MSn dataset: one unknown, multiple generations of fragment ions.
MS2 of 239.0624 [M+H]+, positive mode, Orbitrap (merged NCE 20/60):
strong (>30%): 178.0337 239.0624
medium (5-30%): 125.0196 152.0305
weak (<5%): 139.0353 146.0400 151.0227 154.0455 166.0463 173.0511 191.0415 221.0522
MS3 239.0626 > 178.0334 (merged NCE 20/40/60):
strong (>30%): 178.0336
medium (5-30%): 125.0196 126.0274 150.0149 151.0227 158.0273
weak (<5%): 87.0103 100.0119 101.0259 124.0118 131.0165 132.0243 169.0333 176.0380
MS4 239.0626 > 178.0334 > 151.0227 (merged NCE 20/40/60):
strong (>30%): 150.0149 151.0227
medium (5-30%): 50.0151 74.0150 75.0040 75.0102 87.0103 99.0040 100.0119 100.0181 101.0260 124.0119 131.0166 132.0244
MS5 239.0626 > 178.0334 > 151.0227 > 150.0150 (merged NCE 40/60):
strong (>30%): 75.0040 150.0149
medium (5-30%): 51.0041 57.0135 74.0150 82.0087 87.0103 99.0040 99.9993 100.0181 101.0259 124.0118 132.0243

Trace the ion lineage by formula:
C11H9F2N2O2+ -(C2H5O2)-> C9H4F2N2+ -(CHN)-> C8H3F2N+ -(H)-> C8H2F2N+
formula	C11H8F2N2O2
smiles	Cc1cc(C(=O)O)nn1-c1ccc(F)cc1F
